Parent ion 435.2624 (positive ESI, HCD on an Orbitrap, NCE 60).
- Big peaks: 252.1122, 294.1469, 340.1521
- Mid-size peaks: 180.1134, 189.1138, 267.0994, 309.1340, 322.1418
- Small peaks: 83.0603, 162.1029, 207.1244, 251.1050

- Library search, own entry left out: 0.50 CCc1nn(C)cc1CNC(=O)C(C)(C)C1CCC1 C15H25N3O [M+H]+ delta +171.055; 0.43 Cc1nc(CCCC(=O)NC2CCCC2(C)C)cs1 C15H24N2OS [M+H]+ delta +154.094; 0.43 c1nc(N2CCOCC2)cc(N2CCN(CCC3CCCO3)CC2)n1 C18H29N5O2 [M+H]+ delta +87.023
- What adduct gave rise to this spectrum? [M+H]+
- Give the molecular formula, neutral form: C23H30N8O
- Give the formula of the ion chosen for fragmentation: C23H31N8O+
- What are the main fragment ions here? 322.1418 C16H16N7O+, 309.1340 C15H15N7O+, 294.1469 C15H16N7+
- Compound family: Piperazines
- Give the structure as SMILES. CN(C)C(=O)c1cc2cnc(Nc3ccc(N4CCNCC4)cn3)nc2n1C1CCCC1
- What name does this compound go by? Ribociclib
